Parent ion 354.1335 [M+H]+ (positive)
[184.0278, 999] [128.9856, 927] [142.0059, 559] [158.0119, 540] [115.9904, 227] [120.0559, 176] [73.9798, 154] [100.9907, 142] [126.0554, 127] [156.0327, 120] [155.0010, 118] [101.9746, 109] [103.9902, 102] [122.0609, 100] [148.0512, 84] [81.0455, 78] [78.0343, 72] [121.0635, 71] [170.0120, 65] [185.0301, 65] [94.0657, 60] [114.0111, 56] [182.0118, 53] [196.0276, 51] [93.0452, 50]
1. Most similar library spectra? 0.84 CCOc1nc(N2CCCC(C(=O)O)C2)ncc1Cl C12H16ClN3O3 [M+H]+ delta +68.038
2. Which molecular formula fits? C15H20ClN5O3
3. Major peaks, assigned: 184.0278 C7H7ClN3O+; 142.0059 C6H5ClNO+; 128.9856 C4H2ClN2O+
4. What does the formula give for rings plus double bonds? 8
5. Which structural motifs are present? amide; lactam; pyrimidine; aryl chloride
6. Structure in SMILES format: CCOc1nc(N2CC(N3CC(C(=O)NC)CC3=O)C2)ncc1Cl
7. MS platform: Bruker timsTOF Pro 2
8. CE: 60 eV
9. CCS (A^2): 182.7
